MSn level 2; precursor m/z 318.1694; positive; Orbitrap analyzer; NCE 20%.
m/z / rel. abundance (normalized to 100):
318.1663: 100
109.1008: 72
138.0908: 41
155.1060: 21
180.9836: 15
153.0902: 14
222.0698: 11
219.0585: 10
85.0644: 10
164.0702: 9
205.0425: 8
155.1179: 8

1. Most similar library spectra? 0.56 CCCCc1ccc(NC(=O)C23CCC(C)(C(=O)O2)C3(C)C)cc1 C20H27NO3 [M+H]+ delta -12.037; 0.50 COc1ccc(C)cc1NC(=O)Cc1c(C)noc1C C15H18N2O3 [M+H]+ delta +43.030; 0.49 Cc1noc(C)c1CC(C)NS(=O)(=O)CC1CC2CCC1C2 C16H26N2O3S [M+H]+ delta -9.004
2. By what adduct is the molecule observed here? [M+H]+
3. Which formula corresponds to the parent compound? C18H23NO4
4. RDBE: 8
5. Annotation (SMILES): COc1ccc(C)cc1NC(=O)C12CCC(C)(C(=O)O1)C2(C)C
